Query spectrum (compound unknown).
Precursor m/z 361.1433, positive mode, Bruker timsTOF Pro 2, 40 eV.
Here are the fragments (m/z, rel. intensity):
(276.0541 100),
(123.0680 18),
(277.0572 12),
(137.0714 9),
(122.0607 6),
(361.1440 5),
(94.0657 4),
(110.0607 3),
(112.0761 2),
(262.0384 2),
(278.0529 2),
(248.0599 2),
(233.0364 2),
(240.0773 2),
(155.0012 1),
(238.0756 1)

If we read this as [M+H]+, the neutral should be 361.1433 - 1.0073 = 360.1360 Da.
Exam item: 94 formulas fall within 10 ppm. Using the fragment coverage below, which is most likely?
C11H21ClN10S +0.1 ppm, 92%
C13H18F2N6O4 +0.7 ppm, 92%
C18H21ClN4O2 +2.0 ppm, 92%
No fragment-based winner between C18H21ClN4O2 and C11H21ClN10S; C18H21ClN4O2 is assigned (+2.0 ppm, RDBE 10).
Taking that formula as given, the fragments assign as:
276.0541 C13H11ClN3O2+, loss of piperidine (C5H11N)
137.0714 C7H9N2O+, loss of C11H13ClN2O
122.0607 C7H8NO+, loss of C11H14ClN3O
94.0657 C6H8N+, loss of C12H14ClN3O2
Candidate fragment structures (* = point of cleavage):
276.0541 *C(=O)c1cnc(NCc2ccnc(OC)c2)c(Cl)c1
137.0714 *NCc1ccnc(OC)c1
122.0607 *Cc1ccnc(OC)c1
94.0657 *Cc1ccnc(*)c1
Identified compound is 3-chloro-N-[(2-methoxypyridin-4-yl)methyl]-5-(piperidine-1-carbonyl)pyridin-2-amine; C18H21ClN4O2; COc1cc(CNc2ncc(C(=O)N3CCCCC3)cc2Cl)ccn1
